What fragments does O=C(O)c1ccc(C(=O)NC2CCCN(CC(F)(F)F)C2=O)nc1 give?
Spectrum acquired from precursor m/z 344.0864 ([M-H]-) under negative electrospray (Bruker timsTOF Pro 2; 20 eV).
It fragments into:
- tall, >30%: 300.0967 [C13H13F3N3O2-]
- medium, 5-30%: 344.0863 [C14H13F3N3O4-] 280.0912 260.0844 [C13H11FN3O2-]
Collision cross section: 186.8
